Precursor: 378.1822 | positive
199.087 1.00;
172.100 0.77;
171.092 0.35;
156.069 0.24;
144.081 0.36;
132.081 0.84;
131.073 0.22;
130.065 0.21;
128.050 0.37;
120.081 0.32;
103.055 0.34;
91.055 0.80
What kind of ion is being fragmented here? [M+H]+. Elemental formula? C22H23N3O3. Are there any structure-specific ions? 120.081 = phenylalanine immonium, 91.055 = benzyl/tropylium. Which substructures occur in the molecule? ester; amide; methoxy; benzene ring; pyrazole. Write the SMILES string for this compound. COC(=O)C(Cc1ccccc1)NC(=O)c1cnn(-c2ccc(C)cc2)c1C. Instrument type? Bruker timsTOF Pro 2. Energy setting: 60 eV. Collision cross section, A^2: 198.2.
